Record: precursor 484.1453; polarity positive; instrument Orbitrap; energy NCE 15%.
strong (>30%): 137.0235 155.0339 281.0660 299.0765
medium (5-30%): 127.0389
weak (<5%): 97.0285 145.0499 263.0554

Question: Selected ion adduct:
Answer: [M+NH4]+
Question: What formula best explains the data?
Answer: C21H22O12
Question: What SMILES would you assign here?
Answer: COc1cc(C(=O)O)ccc1OC1OC(COC(=O)c2ccc(O)c(O)c2)C(O)C(O)C1O
